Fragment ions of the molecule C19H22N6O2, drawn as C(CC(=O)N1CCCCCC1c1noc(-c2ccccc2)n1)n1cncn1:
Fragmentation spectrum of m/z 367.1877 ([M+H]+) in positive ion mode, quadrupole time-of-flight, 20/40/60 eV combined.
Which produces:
77.0400 11 / 98.0974 30 / 105.0345 42 / 124.0516 43 / 152.1079 11 / 176.1190 3 / 244.1455 7 / 252.1506 5 / 270.1245 2 / 280.1457 6 / 298.1560 100 / 349.1786 3 / 367.1883 88
